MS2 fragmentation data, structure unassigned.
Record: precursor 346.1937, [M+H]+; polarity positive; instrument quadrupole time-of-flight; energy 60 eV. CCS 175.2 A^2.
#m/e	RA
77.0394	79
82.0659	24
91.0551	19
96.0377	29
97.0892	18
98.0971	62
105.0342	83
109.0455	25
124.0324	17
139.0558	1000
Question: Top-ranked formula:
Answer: C19H24FN3O2
Question: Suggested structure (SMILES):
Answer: COc1ccc(CCC(=O)N2CCCCC2Cn2cccn2)cc1F
Question: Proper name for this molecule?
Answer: 3-(3-fluoro-4-methoxyphenyl)-1-{2-[(1H-pyrazol-1-yl)methyl]piperidin-1-yl}propan-1-one
